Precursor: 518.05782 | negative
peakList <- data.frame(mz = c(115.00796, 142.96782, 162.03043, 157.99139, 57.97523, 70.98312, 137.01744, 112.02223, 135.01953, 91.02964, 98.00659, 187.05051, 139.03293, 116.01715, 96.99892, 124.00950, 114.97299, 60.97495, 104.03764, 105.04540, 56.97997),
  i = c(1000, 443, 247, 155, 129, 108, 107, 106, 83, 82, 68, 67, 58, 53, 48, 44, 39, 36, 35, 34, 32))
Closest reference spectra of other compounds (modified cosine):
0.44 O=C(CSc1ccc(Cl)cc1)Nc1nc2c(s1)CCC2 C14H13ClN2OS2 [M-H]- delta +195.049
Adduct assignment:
[M-H]-
Q: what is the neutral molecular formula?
C16H21N7O7S3
Major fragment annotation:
157.99139 C5H4NO3S-, 137.01744 C6H5N2S-, 135.01953 C6H3N2O2-, 115.00796 C2H3N4S-, 112.02223 C5H6NS-, 98.00659 C4H4NS-, 70.98312 C2HNS-, 57.97523 CNS-
Double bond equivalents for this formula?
10
Class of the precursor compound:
Beta lactams
List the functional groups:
carboxylic acid, amide, lactam, methoxy, primary amine, thioether
What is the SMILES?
C1(=O)N2C(C(=O)O)=C(CSc3nnnn3C)CSC2C1(NC(=O)CSCC(N)C(=O)O)OC
Known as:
Cefminox
Instrument:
Orbitrap ID-X
CE:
NCE 60
